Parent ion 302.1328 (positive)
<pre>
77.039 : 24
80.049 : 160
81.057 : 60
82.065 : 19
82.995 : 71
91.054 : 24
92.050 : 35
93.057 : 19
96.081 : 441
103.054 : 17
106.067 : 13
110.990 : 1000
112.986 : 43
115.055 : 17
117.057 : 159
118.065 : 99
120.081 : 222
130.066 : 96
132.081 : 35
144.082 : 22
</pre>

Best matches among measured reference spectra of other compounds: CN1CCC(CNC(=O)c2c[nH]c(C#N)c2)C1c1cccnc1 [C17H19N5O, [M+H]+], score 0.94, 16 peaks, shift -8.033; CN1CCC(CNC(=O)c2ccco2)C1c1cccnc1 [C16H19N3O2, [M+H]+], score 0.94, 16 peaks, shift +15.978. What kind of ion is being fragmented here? [M+H]+. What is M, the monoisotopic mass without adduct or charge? 301.1249. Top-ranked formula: C16H19N3OS. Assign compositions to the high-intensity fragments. 120.081 C8H10N+, 117.057 C8H7N+, 110.990 C5H3OS+, 96.081 C6H10N+, 80.049 C5H6N+. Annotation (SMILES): C(=O)(NCC1CCN(C)C1c1cccnc1)c1cccs1. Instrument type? Bruker timsTOF Pro 2. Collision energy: 60 eV. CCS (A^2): 171.2.
